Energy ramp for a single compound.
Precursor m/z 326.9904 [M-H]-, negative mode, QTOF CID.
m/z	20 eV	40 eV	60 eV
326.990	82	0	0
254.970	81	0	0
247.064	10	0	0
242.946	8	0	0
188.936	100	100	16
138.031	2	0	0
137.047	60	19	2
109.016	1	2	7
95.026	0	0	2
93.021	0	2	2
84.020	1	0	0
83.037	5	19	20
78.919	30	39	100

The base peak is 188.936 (C6H3BrFO-) when the collision energy is low and 78.919 (Br-) when it is high.
{"fragments": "188.936 C6H3BrFO-, 137.047 C5H5N4O-, 83.037 C2H3N4-, 78.919 Br-", "formula": "C11H10BrFN4O2", "smiles": "CC(Oc1ccc(F)cc1Br)C(=O)Nc1nnc[nH]1"}
